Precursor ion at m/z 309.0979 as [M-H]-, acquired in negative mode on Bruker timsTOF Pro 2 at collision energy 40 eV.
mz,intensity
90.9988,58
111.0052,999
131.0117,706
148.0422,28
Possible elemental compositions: C11H15ClN8O (-1.8 ppm), C14H13F3N4O (+3.3 ppm), C12H10N10O (+4.1 ppm), C15H22Cl2F2 (-4.8 ppm), C8H16ClFN8O2 (-5.5 ppm); 47 CHNOPSFCl formulas within 10 ppm. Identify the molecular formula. C14H13F3N4O. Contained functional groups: amide; benzene ring; aryl fluoride. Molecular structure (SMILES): Cc1nnc(CNC(=O)c2cc(F)c(F)cc2F)n1C1CC1.
